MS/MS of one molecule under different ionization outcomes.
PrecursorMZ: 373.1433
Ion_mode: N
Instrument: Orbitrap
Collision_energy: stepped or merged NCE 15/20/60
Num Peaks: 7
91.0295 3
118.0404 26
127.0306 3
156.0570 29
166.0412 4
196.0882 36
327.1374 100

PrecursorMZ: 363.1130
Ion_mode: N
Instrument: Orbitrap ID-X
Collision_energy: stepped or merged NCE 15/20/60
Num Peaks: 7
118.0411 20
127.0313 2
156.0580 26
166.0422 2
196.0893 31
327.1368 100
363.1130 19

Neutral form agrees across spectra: 328.1451 from 373.1433 as [M+HCOO]-, 328.1436 from 363.1130 as [M+Cl]-.
Which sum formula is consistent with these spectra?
C16H17FN6O
Which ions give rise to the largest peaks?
from the [M+HCOO]- precursor, 327.1374 C16H16FN6O-; 166.0412 C10H4N3-; 156.0570 C9H6N3-; 127.0306 C8H3N2-; 118.0404 C6H4N3-
What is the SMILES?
c1(=O)[nH]c(N(C)CC2CN(c3ccc(C#N)cn3)C2)nc(C)c1F
